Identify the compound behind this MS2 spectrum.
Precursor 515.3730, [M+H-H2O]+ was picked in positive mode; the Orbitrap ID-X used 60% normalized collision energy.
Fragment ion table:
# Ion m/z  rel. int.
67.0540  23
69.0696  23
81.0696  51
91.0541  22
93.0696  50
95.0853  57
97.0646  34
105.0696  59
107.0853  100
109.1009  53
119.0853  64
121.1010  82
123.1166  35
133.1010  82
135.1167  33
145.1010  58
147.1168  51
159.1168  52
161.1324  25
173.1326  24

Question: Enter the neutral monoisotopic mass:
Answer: 532.3764
Question: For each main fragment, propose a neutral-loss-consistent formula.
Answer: 145.1010 C11H13+; 133.1010 C10H13+; 121.1010 C9H13+; 119.0853 C9H11+; 109.1009 C8H13+; 107.0853 C8H11+; 105.0696 C8H9+; 95.0853 C7H11+
Question: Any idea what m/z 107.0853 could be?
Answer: C8H11+
Question: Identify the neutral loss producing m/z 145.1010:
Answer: C21H38O5
Question: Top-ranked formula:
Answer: C32H52O6
Question: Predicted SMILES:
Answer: CC(=O)OC(C(O)CC(C)C1=C2CC(O)C3C4(C)CCC(=O)C(C)(C)C4CCC3(C)C2(C)CC1)C(C)(C)O
Question: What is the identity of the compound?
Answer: alisol A 24-acetate
